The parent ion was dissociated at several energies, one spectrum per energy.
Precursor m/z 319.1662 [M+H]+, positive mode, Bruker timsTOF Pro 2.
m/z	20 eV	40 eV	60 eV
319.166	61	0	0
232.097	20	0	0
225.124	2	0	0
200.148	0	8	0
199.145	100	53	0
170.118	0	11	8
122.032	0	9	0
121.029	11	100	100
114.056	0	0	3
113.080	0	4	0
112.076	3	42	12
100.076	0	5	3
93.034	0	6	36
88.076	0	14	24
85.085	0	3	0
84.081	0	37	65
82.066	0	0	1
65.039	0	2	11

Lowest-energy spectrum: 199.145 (C10H19N2O2+) on top. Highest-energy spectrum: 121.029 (C7H5O2+) on top.
1. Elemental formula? C17H22N2O4
2. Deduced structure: O=C(c1ccccc1O)N1CCCC(C(=O)N2CCOCC2)C1
